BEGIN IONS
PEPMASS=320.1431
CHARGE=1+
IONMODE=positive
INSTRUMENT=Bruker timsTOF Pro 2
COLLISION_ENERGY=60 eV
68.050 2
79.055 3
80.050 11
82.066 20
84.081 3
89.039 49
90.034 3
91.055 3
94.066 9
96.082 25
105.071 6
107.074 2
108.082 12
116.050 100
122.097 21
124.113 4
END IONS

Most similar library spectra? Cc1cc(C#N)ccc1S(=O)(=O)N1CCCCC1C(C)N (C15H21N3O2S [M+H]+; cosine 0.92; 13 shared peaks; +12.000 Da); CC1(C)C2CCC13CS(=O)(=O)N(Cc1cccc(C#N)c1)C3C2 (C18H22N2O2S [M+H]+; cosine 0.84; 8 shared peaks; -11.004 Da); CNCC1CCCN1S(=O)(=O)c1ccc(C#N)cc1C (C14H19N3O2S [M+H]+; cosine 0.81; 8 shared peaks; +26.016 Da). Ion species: [M+H]+. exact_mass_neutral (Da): 319.1354. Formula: C16H21N3O2S. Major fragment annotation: 122.097 C8H12N+; 116.050 C8H6N+; 108.082 C7H10N+; 96.082 C6H10N+; 94.066 C6H8N+; 89.039 C7H5+; 82.066 C5H8N+; 80.050 C5H6N+. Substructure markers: 91.055 = benzyl/tropylium; 84.081 = tetrahydropyridinium (piperidine type). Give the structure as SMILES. C=CCN1CCC(NS(=O)(=O)Cc2cccc(C#N)c2)CC1.
